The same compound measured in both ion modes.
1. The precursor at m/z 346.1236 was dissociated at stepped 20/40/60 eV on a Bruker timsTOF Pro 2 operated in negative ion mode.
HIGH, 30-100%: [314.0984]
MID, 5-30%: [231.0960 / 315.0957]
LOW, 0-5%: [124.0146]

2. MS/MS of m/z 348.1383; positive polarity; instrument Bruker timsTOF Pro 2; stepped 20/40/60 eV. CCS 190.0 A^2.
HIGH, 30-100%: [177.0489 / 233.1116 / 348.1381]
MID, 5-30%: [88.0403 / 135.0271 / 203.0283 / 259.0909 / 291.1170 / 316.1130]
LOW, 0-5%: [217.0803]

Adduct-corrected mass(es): 347.1309 from 346.1236 as [M-H]-; 347.1310 from 348.1383 as [M+H]+.
1. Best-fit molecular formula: C17H21N3O3S
2. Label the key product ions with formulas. from the [M+H]+ precursor, 316.1130 C16H18N3O2S+, 259.0909 C14H15N2OS+, 233.1116 C13H17N2S+, 203.0283 C10H7N2OS+, 177.0489 C9H9N2S+
3. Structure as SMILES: COC(=O)NCC(=O)Nc1nc(-c2ccc(C(C)(C)C)cc2)cs1
